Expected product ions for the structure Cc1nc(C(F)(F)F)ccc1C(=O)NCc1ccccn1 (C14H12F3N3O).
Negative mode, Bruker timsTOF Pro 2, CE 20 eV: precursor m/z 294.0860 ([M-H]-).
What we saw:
small (<5%): 105.0450
medium (5-30%): 133.0410
large (>30%): 160.0379, 294.0866
Ion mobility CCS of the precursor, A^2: 165.7
